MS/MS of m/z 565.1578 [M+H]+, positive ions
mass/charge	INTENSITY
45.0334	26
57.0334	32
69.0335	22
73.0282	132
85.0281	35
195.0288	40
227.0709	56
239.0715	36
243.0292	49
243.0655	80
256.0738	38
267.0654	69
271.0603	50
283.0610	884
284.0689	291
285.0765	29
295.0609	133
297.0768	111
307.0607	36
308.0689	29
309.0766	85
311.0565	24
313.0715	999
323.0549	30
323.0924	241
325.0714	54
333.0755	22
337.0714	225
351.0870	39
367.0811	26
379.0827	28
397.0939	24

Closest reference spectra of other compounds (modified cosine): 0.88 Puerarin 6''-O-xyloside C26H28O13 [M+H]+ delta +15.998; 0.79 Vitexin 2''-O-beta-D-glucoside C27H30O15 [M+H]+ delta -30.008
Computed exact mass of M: 564.1479
Which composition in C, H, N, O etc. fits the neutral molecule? C26H28O14
Total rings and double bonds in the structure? 13
What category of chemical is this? Isoflavonoids / Isoflavonoid C-glycosides
Inferred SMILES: O=c1c(-c2ccc(O)cc2)coc2c(C3OC(CO)C(O)C(OC4OCC(O)C(O)C4O)C3O)c(O)cc(O)c12
MS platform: Orbitrap ID-X
Which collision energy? NCE 60%
